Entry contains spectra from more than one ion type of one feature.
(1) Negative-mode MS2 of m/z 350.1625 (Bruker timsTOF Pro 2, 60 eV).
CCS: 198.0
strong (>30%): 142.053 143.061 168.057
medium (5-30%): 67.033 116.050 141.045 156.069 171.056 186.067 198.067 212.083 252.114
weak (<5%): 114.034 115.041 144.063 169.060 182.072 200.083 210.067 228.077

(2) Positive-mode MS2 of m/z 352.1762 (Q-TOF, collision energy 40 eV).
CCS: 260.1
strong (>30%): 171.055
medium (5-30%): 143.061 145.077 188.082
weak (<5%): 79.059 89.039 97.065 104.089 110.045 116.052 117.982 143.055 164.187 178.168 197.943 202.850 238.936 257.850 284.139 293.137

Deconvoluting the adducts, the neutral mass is 351.1698 from 350.1625 as [M-H]-; 351.1689 from 352.1762 as [M+H]+.
What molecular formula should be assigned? C19H21N5O2. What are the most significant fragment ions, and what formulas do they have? from the [M-H]- precursor, 186.067 C10H8N3O-; 168.057 C10H6N3-; 143.061 C9H7N2-; 142.053 C9H6N2-; 141.045 C9H5N2-. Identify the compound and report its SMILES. O=C(NC1CC(Cn2ccnc2)CC1O)c1ccc(-c2c[nH]cn2)cc1.
